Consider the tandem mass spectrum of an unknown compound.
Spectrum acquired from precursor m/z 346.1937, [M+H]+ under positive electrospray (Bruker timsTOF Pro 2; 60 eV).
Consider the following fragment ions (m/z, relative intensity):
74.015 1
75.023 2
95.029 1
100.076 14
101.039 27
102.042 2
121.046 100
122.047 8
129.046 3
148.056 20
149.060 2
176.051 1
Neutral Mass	345.1853
Precursor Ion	C19H25FN3O2+
Formula	C19H24FN3O2
Rdbe	9
Groups	tertiary amine, benzene ring, morpholine, pyrrolidine, aryl fluoride
Smiles	Fc1cccc(-c2nc(CN3CCC(CN4CCOCC4)C3)co2)c1
